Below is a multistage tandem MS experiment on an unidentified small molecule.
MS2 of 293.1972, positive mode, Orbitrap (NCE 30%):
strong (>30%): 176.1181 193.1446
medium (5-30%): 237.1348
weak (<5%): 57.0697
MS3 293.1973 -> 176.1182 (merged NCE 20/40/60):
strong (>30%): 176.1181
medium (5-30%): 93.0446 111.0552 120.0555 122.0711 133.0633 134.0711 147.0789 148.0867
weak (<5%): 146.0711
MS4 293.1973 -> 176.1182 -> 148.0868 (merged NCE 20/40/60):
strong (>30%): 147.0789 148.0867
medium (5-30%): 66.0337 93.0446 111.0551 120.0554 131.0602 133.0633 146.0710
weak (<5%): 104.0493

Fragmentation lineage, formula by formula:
C15H25N4O2+ -(C5H11NO2)-> C10H14N3+ -(C2H4)-> C8H10N3+
Precursor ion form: [M+H]+. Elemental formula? C15H24N4O2. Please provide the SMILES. CC(C)(C)OC(=O)NC1CCCN(c2ncccc2N)C1.
